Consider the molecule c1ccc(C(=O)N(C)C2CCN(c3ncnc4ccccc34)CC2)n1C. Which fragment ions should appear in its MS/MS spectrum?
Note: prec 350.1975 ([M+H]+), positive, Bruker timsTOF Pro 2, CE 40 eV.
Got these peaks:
**> 30 %** 108.0448 158.0718
**5–30 %** 184.0876 212.1188
**≤ 5 %** 80.0505 129.0455 131.0610 205.1342
CCS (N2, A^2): 186.2
